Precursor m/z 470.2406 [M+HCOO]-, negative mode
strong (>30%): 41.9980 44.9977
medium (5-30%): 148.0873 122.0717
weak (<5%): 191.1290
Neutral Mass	425.2427
Candidate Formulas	C23H31N5O3 (-0.7 ppm), C14H33FN9O3P (-0.9 ppm), C19H35F3N3O2P (+1.2 ppm); 30 CHNOPSFCl formulas within 5 ppm
Formula	C23H31N5O3
Rdbe	11
Smiles	n1nc(C)c(C)c(C(N)=O)c1N1CCN(C(=O)CC(C)Cc2ccccc2OC)CC1
Instrument	Orbitrap ID-X
Collision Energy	60% (normalized)
